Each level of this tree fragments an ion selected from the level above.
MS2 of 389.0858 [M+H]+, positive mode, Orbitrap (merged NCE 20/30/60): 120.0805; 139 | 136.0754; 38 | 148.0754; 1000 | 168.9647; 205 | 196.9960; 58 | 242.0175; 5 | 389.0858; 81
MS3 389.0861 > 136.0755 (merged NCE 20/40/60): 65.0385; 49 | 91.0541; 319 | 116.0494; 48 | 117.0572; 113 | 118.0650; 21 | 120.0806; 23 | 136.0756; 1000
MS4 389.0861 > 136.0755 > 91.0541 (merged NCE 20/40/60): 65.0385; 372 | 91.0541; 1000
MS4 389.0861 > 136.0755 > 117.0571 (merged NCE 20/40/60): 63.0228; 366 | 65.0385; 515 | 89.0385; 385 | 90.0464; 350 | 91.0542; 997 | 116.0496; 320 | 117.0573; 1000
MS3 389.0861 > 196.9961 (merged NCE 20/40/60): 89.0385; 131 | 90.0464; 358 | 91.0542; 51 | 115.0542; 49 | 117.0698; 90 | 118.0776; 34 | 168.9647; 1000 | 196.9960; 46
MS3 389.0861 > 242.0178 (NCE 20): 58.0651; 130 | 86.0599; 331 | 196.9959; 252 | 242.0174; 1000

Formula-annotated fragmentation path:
C19H22BrN2O2+ -(C11H12BrNO)-> C8H10NO+ -(CH3NO)-> C7H7+
C19H22BrN2O2+ -(C11H12BrNO)-> C8H10NO+ -(H3O)-> C8H7N+
C19H22BrN2O2+ -(C10H12N2O2)-> C9H10Br+
C19H22BrN2O2+ -(C9H9NO)-> C10H13BrNO+
Question: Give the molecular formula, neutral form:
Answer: C19H21BrN2O2
Question: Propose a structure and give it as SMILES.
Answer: CC(C)(C(=O)NCc1cc2c([nH]c1=O)CCC2)c1ccccc1Br
